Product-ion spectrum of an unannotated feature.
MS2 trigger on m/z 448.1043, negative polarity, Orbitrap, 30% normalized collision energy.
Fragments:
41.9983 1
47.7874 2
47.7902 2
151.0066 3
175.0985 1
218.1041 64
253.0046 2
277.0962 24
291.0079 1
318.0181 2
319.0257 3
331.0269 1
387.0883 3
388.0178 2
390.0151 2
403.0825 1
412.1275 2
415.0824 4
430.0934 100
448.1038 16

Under [M-H]-, neutral M equals 448.1043 + 1.0073 = 449.1116 Da.
Formula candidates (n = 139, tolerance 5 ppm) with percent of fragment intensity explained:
C21H20FNO9 -1.4 ppm, 50%
C17H25ClFN5O2S2 -1.4 ppm, 91%
C19H21Cl2N7O2 -4.0 ppm, 94%
Coverage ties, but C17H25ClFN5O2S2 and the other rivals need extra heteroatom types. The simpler C19H21Cl2N7O2 is right (-4.0 ppm; RDBE 12).
Given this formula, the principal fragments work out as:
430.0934 C19H18Cl2N7O-, loss of water (H2O)
415.0824 C19H17Cl2N6O-, loss of H3NO
Substructures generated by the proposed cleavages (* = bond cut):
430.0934 *NC(=O)CCCCCn1cc(Nc2ncc(Cl)c(Nc3ccc(Cl)cc3)n2)cn1
415.0824 *C(=O)CCCCCn1cc(Nc2ncc(Cl)c(Nc3ccc(Cl)cc3)n2)cn1
Assigned: JAK/HDAC-IN-1 / C19H21Cl2N7O2 / O=C(CCCCCn1cc(Nc2ncc(Cl)c(Nc3ccc(Cl)cc3)n2)cn1)NO
